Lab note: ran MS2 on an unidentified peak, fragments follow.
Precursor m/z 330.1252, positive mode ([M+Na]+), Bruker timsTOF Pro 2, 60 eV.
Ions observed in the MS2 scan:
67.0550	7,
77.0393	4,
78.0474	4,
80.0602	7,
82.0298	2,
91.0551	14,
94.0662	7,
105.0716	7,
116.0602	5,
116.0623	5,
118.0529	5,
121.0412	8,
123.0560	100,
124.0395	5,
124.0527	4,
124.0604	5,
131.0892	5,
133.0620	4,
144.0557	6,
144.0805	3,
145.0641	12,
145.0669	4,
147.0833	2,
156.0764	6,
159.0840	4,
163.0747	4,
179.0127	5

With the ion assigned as [M+Na]+, the free molecule has mass 330.1252 - 22.9892 = 307.1360.
Entry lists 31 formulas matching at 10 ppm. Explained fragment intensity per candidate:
C15H21N3O2S +1.7 ppm, 98%
C10H16F3N7O -2.8 ppm, 95%
C10H22ClN7S +4.5 ppm, 91%
C8H18FN9OS +6.8 ppm, 98%
C15H18FN3O3 +9.0 ppm, 94%
Tied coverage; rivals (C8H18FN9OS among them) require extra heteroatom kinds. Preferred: C15H21N3O2S, +1.7 ppm, RDBE 7.
Interpretation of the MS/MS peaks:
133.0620 C7H10NaO+, loss of C8H11N3OS
123.0560 C6H7N2O+, loss of C9H14NNaOS
121.0412 C6H5N2O+, loss of C9H16NNaOS
118.0529 C7H6N2+, loss of C8H15NNaO2S
94.0662 C6H8N+, loss of C9H13N2NaO2S
91.0551 C7H7+, loss of C8H14N3NaO2S
67.0550 C5H7+, loss of C10H14N3NaO2S
Formula C15H21N3O2S - structure CCc1ccc(C(=O)N2CCC(N3CCNC3=O)CC2)s1.
